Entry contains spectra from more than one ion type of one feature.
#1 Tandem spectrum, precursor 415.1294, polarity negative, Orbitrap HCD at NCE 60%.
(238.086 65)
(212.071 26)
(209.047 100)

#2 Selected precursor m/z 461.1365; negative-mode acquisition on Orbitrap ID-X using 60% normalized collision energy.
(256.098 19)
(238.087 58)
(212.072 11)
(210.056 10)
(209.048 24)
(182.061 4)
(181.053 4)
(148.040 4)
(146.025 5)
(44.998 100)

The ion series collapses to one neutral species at 416.1367 from 415.1294 as [M-H]-; 416.1383 from 461.1365 as [M+HCOO]-.
formula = C24H20N2O5
fragments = from the [M-H]- precursor, 212.071 C13H10NO2-
smiles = CCN1C(=O)c2ccccc2Oc2ccc(C(=O)NCc3ccc4c(c3)OCO4)cc21
name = N-(1,3-BENZODIOXOL-5-YLMETHYL)-10-ETHYL-11-OXO-10,11-DIHYDRODIBENZO[B,F][1,4]OXAZEPINE-8-CARBOXAMIDE
